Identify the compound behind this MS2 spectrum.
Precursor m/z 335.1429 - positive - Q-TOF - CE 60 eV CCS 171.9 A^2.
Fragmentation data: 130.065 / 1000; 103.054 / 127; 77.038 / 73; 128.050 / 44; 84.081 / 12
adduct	[M+H]+
neutral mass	334.1351
fragments	130.065 C9H8N+; 128.050 C9H6N+; 77.038 C6H5+
formula	C17H22N2O3S
groups	amide; sulfone; benzene ring; indole
smiles	CCN(C(=O)CCn1ccc2ccccc21)C1CCS(=O)(=O)C1
